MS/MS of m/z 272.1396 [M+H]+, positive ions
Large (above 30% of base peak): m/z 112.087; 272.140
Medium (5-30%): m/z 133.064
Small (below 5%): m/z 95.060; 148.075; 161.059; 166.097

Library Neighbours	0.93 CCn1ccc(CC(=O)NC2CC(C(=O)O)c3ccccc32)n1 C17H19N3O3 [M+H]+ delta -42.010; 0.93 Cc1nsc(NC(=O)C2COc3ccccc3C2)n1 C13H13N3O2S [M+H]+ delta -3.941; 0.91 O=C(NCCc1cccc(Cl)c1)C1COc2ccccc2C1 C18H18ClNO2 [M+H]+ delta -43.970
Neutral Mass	271.1321
Candidate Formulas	C15H17N3O2 (+0.9 ppm), C8H17N9S (-1.6 ppm), C10H20F3N3S (-2.5 ppm), C9H23Cl2N5 (-2.7 ppm), C7H21N5O4S (+3.3 ppm); 9 CHNOPSFCl formulas within 5 ppm
Formula	C15H17N3O2
Precursor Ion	C15H18N3O2+
Smiles	Cc1n[nH]c(C)c1NC(=O)C1COc2ccccc2C1
Instrument	Orbitrap ID-X
Collision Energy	20% (normalized)
